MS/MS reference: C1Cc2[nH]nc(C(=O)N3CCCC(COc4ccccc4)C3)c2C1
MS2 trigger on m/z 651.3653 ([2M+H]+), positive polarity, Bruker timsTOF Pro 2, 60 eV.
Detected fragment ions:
m/z	135.056	326.187	192.138	232.146	164.081	107.049
Relative intensity	1.00	0.93	0.59	0.11	0.05	0.04
